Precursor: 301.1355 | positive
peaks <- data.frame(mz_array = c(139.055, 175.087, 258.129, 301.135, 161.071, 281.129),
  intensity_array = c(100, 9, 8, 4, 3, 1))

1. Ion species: [M+H]+
2. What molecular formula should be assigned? C17H17FN2O2
3. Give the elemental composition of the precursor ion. C17H18FN2O2+
4. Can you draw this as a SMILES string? COc1cccc(CNc2ccc3c(c2)C(=O)NCC3)c1F
5. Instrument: Orbitrap ID-X
6. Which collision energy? NCE 30
